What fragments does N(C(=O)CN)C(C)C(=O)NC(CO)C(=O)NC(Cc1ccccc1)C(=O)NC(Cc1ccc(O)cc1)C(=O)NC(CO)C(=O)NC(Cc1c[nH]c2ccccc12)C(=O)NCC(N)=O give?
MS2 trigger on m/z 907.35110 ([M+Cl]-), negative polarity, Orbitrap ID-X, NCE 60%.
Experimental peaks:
5-30%: 111.01929 126.06617 185.07021 186.05504 213.06184
above 30% of base peak: 73.04009 [C2H5N2O-] 95.02438 99.01932 [C3H3N2O2-] 113.03497 119.04954 130.06137 144.07700 156.04050 169.07213 183.08783 187.08269 201.09808 203.08160 242.09209 260.10281
